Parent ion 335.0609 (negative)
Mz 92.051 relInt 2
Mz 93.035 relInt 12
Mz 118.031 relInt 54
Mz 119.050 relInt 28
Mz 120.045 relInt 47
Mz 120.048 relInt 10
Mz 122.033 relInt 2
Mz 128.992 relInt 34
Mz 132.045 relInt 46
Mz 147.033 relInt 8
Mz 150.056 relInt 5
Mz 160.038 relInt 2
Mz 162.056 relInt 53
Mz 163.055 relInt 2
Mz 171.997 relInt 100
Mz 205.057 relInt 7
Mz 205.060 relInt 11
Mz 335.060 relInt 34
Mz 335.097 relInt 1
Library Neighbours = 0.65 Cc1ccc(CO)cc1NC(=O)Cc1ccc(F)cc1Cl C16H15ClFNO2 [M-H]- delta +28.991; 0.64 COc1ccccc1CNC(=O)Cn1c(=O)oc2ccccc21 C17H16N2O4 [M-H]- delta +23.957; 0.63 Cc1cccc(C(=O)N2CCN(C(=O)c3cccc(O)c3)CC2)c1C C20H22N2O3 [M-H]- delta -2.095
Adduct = [M-H]-
Neutral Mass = 336.0677
Formula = C16H14ClFN2O3
Rdbe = 10
Groups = amide; benzene ring; aryl fluoride; aryl chloride
Name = N-{[4-(carbamoylmethoxy)phenyl]methyl}-2-chloro-3-fluorobenzamide
Smiles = NC(=O)COc1ccc(CNC(=O)c2cccc(F)c2Cl)cc1
Instrument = Bruker timsTOF Pro 2
Collision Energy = 20/40/60 eV combined
Ccs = 183.4
